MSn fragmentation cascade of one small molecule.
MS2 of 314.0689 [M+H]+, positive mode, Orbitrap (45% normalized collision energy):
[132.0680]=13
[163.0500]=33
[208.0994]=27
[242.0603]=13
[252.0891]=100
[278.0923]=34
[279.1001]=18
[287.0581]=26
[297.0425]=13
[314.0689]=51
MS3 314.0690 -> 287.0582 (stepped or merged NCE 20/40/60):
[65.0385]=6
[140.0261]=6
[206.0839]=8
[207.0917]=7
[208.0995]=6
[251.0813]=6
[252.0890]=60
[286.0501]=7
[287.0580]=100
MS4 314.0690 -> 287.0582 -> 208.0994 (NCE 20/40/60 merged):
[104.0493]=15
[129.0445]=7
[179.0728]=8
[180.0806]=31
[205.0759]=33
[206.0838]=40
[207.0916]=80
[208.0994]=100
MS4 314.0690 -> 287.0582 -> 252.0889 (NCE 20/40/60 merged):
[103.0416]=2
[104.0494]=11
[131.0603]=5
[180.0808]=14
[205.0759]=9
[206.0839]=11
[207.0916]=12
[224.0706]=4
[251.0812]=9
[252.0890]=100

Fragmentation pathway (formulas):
C16H13ClN3O2+ -(CHN)-> C15H12ClN2O2+ -(Cl)-> C15H12N2O2+
{"formula": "C16H12ClN3O2", "class": "Azoles / Pyrazoles", "smiles": "n1(-c2ccc(C(=O)O)cc2)ncc(-c2ccc(Cl)cc2)c1N"}
